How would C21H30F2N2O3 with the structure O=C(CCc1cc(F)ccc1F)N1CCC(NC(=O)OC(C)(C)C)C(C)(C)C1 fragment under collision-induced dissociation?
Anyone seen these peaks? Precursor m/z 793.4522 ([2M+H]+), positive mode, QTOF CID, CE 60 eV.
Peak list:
- strong, > 30 %: 112.1126 [C7H14N+] / 173.1290 [C8H17N2O2+] / 280.1511 [C16H20F2NO+] / 341.1673 [C17H23F2N2O3+]
- medium, 5–30 %: 141.0515 [C8H7F2+] / 155.1191 [C8H15N2O+] / 323.1567 [C17H21F2N2O2+]
CCS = 290.8
